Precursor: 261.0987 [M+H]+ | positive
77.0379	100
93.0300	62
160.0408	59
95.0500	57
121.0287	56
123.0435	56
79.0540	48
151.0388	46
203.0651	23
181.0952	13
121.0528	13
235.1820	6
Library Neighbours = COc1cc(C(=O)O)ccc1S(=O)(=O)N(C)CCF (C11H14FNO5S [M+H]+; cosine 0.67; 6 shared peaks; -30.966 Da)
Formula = C12H12N4O3
Fragments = 151.0388 C8H7O3+; 123.0435 C7H7O2+; 121.0528 C5H5N4+; 121.0287 C7H5O2+; 95.0500 C6H7O+; 79.0540 C6H7+; 77.0379 C6H5+
Smiles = O=C(O)c1cccc(OCc2nnnn2C2CC2)c1
Name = 3-[(1-cyclopropyl-1H-1,2,3,4-tetrazol-5-yl)methoxy]benzoic acid
Instrument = Bruker timsTOF Pro 2
Collision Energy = 40 eV
Ccs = 219.9
